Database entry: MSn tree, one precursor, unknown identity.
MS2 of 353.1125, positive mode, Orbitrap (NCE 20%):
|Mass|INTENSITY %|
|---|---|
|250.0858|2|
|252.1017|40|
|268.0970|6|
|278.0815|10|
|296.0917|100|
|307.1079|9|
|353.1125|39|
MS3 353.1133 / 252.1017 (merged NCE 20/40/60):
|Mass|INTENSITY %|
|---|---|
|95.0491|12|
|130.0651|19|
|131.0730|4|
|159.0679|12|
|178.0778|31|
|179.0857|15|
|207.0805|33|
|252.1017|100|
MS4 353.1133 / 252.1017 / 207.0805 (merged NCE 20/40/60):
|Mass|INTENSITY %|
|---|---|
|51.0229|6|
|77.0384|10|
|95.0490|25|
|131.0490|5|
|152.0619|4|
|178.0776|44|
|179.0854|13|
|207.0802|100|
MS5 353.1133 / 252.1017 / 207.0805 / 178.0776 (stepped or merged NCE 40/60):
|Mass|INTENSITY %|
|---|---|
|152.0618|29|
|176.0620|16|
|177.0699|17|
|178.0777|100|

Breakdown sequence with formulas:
C19H17N2O5+, minus C3H3NO3 gives C16H14NO2+, minus CH3NO gives C15H11O+, minus CHO gives C14H10+
Adduct	[M+H]+
Formula	C19H16N2O5
Smiles	O=C(O)CNC(=O)c1nc(C)c2cc(Oc3ccccc3)ccc2c1O
Name	Roxadustat
